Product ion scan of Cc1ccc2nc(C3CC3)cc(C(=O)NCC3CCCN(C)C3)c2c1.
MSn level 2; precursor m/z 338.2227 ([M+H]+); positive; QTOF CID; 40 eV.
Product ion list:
- TALL, over 30%: 110.097 [C7H12N+]; 182.097 [C13H12N+]
- MEDIUM, 5 to 30%: 112.113 [C7H14N+]; 167.073 [C12H9N+]; 184.112 [C13H14N+]; 210.092 [C14H12NO+]; 239.118 [C15H15N2O+]; 241.134 [C15H17N2O+]
- SHORT, up to 5%: 94.066 [C6H8N+]; 95.074 [C6H9N+]; 181.089 [C13H11N+]; 223.121 [C15H15N2+]
Ion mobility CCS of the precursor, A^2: 189.3
